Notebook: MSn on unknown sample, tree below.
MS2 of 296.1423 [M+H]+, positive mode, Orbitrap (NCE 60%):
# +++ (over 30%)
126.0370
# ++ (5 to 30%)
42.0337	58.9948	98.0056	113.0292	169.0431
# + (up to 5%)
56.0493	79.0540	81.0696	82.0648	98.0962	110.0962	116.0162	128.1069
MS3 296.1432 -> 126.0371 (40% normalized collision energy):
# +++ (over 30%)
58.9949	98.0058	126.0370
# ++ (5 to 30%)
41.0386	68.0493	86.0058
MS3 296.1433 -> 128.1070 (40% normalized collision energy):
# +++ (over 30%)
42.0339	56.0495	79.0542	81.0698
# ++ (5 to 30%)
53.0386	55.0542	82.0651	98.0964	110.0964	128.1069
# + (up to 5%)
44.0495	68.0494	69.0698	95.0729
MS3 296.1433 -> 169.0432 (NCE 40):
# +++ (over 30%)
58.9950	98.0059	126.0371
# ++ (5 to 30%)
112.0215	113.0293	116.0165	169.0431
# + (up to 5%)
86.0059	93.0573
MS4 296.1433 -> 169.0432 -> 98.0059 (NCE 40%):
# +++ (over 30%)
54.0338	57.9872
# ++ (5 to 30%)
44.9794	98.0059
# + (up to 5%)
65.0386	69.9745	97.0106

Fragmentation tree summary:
C14H22N3O2S+ -(C8H14N2O2)-> C6H8NS+
C14H22N3O2S+ -(C7H8N2OS)-> C7H14NO+
C14H22N3O2S+ -(C7H13NO)-> C7H9N2OS+ -(C3H5NO)-> C4H4NS+
- Give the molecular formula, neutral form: C14H21N3O2S
- Translate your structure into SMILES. CC(CNC(=O)N1CCC2(CCO2)CC1)c1nccs1
